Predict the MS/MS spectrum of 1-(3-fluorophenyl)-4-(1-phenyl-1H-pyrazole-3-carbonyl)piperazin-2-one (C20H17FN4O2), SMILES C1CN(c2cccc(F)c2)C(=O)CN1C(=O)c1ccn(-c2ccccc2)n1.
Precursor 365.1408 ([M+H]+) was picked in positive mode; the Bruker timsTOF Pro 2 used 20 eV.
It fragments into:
150.072	5	C9H9FN+
171.056	100	C10H7N2O+
188.083	3
214.098	18	C12H12N3O+
337.147	14	C19H18FN4O+
365.142	88	C20H18FN4O2+
Ion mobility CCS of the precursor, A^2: 190.2
